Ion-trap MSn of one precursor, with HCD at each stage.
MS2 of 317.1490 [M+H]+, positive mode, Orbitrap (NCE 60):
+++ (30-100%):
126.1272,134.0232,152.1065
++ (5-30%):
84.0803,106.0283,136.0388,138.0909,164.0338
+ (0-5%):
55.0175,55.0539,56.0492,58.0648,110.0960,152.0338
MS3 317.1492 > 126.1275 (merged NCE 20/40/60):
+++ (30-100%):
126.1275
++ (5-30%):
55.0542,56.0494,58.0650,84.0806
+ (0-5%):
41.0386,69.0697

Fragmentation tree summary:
C17H21N2O4+ -(C9H5NO4)-> C8H16N+
Question: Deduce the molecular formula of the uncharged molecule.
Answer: C17H20N2O4
Question: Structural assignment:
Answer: CC1CCN(C2CC(=O)N(c3ccc4c(c3)OCO4)C2=O)CC1
